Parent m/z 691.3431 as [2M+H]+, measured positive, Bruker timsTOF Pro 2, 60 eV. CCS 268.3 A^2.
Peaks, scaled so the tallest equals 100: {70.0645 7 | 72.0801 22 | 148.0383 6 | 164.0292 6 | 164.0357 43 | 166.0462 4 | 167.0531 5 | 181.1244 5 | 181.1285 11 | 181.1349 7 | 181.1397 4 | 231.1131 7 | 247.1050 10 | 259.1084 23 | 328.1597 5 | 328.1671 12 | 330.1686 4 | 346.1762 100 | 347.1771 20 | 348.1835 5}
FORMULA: C18H23N3O4
NAME: 6-methyl-5-[4-(pyrrolidine-1-carbonyl)piperidine-1-carbonyl]pyridine-3-carboxylic acid
SMILES: Cc1ncc(C(=O)O)cc1C(=O)N1CCC(C(=O)N2CCCC2)CC1
